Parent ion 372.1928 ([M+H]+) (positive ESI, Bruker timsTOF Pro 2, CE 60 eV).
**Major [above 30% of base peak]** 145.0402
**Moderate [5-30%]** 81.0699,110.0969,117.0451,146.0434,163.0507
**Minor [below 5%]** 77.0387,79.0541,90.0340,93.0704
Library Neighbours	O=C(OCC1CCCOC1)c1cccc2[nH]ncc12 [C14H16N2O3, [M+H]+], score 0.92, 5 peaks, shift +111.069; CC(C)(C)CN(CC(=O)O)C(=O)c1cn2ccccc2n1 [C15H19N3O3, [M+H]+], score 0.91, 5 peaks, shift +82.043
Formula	C20H25N3O4
Precursor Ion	C20H26N3O4+
Fragments	163.0507 C8H7N2O2+, 145.0402 C8H5N2O+, 117.0451 C7H5N2+, 110.0969 C7H12N+, 81.0699 C6H9+, 79.0541 C6H7+
Groups	ester; carbamate; pyridine; pyrrolidine; imidazole
Smiles	CC(C)(C)OC(=O)N1CC2CCC(OC(=O)c3cn4ccccc4n3)C2C1
